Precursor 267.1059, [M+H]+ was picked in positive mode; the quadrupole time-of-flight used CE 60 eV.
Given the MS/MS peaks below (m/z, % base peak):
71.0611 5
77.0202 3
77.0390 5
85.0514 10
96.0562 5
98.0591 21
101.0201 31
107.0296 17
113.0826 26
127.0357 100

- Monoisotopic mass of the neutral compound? 266.0979
- Give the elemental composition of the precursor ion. C12H13F2N4O+
- Main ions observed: 127.0357 C7H5F2+, 113.0826 C4H9N4+, 107.0296 C7H4F+, 96.0562 C4H6N3+, 85.0514 C2H5N4+
- Annotation, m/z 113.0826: C4H9N4+
- How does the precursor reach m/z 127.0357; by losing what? C5H8N4O
- Diagnostic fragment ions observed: 77.0390 = phenyl
- What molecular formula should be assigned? C12H12F2N4O
- Unsaturation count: 8
- What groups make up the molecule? amide; benzene ring; aryl fluoride
- Enter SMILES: CCc1n[nH]c(NC(=O)Cc2cccc(F)c2F)n1
